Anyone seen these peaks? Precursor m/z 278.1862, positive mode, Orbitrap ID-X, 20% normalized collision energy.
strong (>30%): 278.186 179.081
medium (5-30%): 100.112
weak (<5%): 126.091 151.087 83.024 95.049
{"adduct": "[M+H]+", "neutral_mass": "277.1790", "formula": "C15H23N3O2", "fragments": "179.081 C9H11N2O2+, 151.087 C8H11N2O+, 126.091 C7H12NO+, 100.112 C6H14N+", "smiles": "CC1(C)C(C(=O)N2CCCCCC2)C1c1nc(C)no1"}
